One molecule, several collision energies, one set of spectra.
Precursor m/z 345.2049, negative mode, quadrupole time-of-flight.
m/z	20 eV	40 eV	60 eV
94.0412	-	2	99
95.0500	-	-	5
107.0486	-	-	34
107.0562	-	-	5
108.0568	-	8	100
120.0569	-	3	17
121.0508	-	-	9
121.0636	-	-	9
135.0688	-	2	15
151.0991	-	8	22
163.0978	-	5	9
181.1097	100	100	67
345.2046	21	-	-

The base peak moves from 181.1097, C8H13N4O-, at the lowest energy to 108.0568, C5H6N3-, at the highest.
ADDUCT	[M-H]-
FRAGMENTS	181.1097 C8H13N4O-, 151.0991 C7H11N4-, 135.0688 C6H7N4-, 120.0569 C6H6N3-, 108.0568 C5H6N3-, 94.0412 C4H4N3-
FORMULA	C17H26N6O2
SMILES	CCn1nc(C)c(CC(=O)N(C)CC2OCCC2c2ncn[nH]2)c1C
